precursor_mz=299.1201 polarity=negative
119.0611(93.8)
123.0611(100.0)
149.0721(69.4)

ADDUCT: [M-H]-
CANDIDATE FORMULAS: C17H17FN2O2 (-0.1 ppm), C11H23Cl2FN4 (-3.3 ppm), C14H18F2N2O3 (-3.9 ppm); 18 CHNOPSFCl formulas within 5 ppm
FORMULA: C17H17FN2O2
FRAGMENTS: 149.0721 C8H9N2O-, 123.0611 C8H8F-, 119.0611 C7H7N2-
SMILES: c1nc2c(cc1NC(=O)C(C)c1cccc(F)c1)COCC2
INSTRUMENT: Orbitrap ID-X
COLLISION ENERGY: 60% (normalized)
